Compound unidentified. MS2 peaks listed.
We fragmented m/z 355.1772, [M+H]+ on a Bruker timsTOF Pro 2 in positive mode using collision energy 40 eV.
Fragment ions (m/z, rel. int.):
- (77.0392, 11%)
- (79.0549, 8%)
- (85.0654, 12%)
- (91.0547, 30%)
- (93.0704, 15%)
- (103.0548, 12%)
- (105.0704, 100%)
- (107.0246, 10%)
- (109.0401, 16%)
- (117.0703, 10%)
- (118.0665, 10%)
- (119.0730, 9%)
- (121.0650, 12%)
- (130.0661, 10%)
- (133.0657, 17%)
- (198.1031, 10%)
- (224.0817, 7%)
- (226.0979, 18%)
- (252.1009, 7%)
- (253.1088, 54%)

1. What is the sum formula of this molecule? C19H22N4O3
2. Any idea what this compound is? 3-methyl-N-({4-[(oxan-4-yloxy)methyl]phenyl}methyl)-[1,2]oxazolo[5,4-d]pyrimidin-4-amine
3. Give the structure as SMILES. Cc1noc2ncnc(NCc3ccc(COC4CCOCC4)cc3)c12
